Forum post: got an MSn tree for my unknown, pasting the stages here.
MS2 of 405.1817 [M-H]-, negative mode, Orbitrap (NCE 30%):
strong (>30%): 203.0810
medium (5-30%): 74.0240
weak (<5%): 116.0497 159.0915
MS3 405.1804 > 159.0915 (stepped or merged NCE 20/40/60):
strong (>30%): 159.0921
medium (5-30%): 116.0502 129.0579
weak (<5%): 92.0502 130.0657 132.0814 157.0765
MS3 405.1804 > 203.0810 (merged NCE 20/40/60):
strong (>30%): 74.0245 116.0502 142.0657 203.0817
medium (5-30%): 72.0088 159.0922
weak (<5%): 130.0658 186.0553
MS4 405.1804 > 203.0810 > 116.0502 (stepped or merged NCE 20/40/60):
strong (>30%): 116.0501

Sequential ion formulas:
C24H25N2O4- -(C14H14O4)-> C10H11N2-
C24H25N2O4- -(C13H14O2)-> C11H11N2O2- -(C3H5NO2)-> C8H6N-
Question: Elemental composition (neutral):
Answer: C24H26N2O4
Question: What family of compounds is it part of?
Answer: Organic acids and derivatives / Carboxylic acids and derivatives
Question: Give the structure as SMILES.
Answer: CC1(C)CCc2cc(CC(=O)NC(Cc3c[nH]c4ccccc34)C(=O)O)ccc2O1
